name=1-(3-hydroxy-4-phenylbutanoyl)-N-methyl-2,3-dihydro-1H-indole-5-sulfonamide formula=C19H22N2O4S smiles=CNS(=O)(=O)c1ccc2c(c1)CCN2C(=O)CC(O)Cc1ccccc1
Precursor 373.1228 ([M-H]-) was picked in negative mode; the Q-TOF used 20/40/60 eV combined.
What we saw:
+++, >30%: 211.055
++, 5-30%: 92.990 117.059 133.053 181.020
+, <5%: 93.998
Collision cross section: 191.1
